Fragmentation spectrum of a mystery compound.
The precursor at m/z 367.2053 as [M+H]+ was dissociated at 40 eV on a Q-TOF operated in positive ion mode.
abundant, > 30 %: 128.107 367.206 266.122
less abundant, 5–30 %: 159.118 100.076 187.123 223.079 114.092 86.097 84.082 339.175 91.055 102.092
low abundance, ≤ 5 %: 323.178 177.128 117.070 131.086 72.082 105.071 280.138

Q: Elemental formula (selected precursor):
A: C19H31N2O3S+
Q: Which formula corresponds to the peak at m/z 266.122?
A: C14H20NO2S+
Q: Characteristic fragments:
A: 91.055 = benzyl/tropylium
Q: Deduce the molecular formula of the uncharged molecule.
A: C19H30N2O3S
Q: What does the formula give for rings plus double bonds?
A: 6
Q: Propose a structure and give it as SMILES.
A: C1CCOCCN1CCNS(=O)(=O)c1ccc(C2CCCCC2)cc1
